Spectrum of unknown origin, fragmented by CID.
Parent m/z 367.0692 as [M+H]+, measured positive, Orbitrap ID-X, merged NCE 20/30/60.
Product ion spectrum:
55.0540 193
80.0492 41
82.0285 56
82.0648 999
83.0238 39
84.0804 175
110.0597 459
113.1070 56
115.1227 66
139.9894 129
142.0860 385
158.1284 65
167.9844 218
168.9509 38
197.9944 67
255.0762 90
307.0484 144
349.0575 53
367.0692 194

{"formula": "C16H15ClN2O6", "groups": "ester; imide; methoxy; urea; benzene ring; piperidine; aryl chloride", "smiles": "COC(=O)C1CCN2C(=O)N(c3cc4c(cc3Cl)OCO4)C(=O)C2C1"}
